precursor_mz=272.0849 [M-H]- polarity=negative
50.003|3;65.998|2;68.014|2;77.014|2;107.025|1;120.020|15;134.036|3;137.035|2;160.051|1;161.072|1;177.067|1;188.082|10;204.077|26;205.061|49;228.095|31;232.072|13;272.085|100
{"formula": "C11H13F2N3O3", "fragments": "228.095 C10H12F2N3O-; 205.061 C10H9N2O3-; 204.077 C10H10N3O2-", "neutral_losses": "CO2 (carbon dioxide) to 228.095", "smiles": "O=C(O)C1CCCN(C(=O)c2cnn(C(F)F)c2)C1", "instrument": "Orbitrap ID-X", "collision_energy": "NCE 20%"}
